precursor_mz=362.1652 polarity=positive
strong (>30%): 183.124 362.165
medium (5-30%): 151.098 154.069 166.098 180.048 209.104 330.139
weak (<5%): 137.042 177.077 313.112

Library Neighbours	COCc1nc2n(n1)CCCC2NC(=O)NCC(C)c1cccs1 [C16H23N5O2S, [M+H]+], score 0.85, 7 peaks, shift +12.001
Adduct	[M+H]+
Neutral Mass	361.1572
Formula	C17H23N5O2S
Fragments	330.139 C16H20N5OS+; 313.112 C16H17N4OS+; 209.104 C9H13N4O2+; 183.124 C8H15N4O+; 180.048 C9H10NOS+; 166.098 C8H12N3O+; 154.069 C8H12NS+; 151.098 C7H11N4+
Smiles	COCc1nc2n(n1)CCCC2NC(=O)N1CCCC1c1cccs1
Instrument	Bruker timsTOF Pro 2
Collision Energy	20 eV
Ccs	182.9
